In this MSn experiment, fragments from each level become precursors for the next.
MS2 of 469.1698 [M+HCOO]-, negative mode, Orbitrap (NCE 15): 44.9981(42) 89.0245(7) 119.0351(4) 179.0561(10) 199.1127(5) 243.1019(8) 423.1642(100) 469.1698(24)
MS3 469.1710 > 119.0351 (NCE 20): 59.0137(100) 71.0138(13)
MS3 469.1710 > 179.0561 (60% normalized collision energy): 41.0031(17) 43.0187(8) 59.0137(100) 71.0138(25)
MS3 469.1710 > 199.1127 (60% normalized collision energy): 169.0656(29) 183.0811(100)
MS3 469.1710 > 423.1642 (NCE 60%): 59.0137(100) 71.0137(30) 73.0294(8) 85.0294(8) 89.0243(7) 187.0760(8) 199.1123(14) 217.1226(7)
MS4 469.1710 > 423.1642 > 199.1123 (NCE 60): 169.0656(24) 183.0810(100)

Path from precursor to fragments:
C22H29O11- -(C18H22O7)-> C4H7O4-
C22H29O11- -(C16H18O5)-> C6H11O6-
C22H29O11- -(C8H14O10)-> C14H15O-
C22H29O11- -(CH2O2)-> C21H27O9- -(C7H12O8)-> C14H15O-
formula: C21H28O9
np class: Terpenoids / Sesquiterpenoids
smiles: CC1C(=O)OC2C3C(COC4OC(CO)C(O)C(O)C4O)=CC(=O)C3=C(C)CCC12
name: Crepidiaside B
reported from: Cichorium intybus, Cichorium endivia and others
